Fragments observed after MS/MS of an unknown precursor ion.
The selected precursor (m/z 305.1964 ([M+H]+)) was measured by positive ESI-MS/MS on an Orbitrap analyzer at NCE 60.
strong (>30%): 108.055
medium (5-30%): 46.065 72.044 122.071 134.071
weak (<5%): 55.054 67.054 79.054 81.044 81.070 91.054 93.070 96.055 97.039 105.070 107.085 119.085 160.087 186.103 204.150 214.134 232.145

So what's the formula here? C16H24N4O2
Give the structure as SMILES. CN(C)C(=O)C1CCC(C2CCN(c3ncccn3)CC2)O1
